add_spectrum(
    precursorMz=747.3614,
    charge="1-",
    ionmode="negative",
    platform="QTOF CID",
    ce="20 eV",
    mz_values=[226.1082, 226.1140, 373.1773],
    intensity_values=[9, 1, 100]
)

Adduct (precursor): [2M-H]-
State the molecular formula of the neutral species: C20H26N2O5
Which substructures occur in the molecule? carboxylic acid; amide; lactam; benzene ring
Structure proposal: c12ccccc1CCC(=O)N2CCC(=O)N(CCC(=O)O)CC1CCCO1
Which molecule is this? 3-[3-(2-oxo-1,2,3,4-tetrahydroquinolin-1-yl)-N-[(oxolan-2-yl)methyl]propanamido]propanoic acid
